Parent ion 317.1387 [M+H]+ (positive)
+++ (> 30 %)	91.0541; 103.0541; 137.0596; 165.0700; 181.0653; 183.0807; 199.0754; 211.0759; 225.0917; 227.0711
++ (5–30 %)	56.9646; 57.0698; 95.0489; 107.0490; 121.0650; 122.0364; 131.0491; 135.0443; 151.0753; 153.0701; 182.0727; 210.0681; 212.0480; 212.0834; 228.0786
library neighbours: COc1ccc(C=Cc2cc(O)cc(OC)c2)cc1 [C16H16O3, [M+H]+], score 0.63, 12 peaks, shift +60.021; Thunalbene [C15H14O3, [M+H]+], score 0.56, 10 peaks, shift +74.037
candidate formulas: C10H22ClFN4O4 (+0.2 ppm), C18H20O5 (+1.1 ppm), C13H23F3O3S (-1.8 ppm), C11H17F5N4O (-2.6 ppm), C19H16N4O (-3.1 ppm); 24 CHNOPSFCl formulas within 5 ppm
formula: C18H20O5
precursor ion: C18H21O5+
class: Phenylpropanoids and polyketides > Stilbenes
np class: Shikimates and Phenylpropanoids > Stilbenoids > Monomeric stilbenes
name: Combretastatin A4
smiles: COc1ccc(C=Cc2cc(OC)c(OC)c(OC)c2)cc1O
instrument: Orbitrap ID-X
collision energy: NCE 60
